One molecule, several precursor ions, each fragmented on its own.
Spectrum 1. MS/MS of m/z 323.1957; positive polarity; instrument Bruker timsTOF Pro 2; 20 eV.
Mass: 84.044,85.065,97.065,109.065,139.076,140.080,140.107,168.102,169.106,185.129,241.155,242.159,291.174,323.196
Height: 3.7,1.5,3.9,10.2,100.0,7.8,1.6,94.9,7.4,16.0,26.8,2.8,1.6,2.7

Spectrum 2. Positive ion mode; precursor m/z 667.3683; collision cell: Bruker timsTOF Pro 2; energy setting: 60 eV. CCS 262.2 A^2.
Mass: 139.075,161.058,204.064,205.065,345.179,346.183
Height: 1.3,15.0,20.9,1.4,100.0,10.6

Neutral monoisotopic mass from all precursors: 322.1884 from 323.1957 as [M+H]+; 322.1895 from 667.3683 as [2M+Na]+.
Formula: C17H26N2O4. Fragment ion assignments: from the [M+H]+ precursor, 241.155 C12H21N2O3+, 185.129 C9H17N2O2+, 168.102 C9H14NO2+, 139.076 C8H11O2+, 109.065 C7H9O+. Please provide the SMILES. COCC(NC(=O)N1CCCOC2CCCC21)c1ccc(C)o1.
